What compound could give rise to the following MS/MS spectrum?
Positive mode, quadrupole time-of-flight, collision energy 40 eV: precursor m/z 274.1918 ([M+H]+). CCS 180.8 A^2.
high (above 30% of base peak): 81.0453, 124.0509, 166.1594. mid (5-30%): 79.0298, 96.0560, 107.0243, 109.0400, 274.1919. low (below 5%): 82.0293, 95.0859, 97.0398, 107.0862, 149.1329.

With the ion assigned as [M+H]+, the free molecule has mass 274.1918 - 1.0073 = 273.1845.
A 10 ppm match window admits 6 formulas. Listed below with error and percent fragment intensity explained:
C16H23N3O +1.5 ppm, 98%
C13H24FN3O2 -2.7 ppm, 47%
C14H28NO2P -4.5 ppm, 31%
C15H28ClNO -5.2 ppm, 28%
In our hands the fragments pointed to C16H23N3O: +1.5 ppm, RDBE 7.
Identify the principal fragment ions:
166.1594 C11H20N+, loss of C5H4N2O
124.0509 C5H6N3O+, loss of C11H18
109.0400 C5H5N2O+, loss of C11H19N
107.0243 C5H3N2O+, loss of C11H21N
96.0560 C4H6N3+, loss of C12H18O
95.0859 C7H11+, loss of C9H13N3O
82.0293 C4H4NO+, loss of C12H20N2
81.0453 C4H5N2+, loss of C12H19NO
79.0298 C4H3N2+, loss of C12H21NO
Here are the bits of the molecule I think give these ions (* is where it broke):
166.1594 *NC1CCC2(CCCCC2)CC1
124.0509 *NC(=O)c1ccnnc1
109.0400 *C(=O)c1ccnnc1
107.0243 *C(=O)c1ccnnc1
Best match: N-{spiro[5.5]undecan-3-yl}pyridazine-4-carboxamide (C16H23N3O), SMILES O=C(NC1CCC2(CCCCC2)CC1)c1ccnnc1
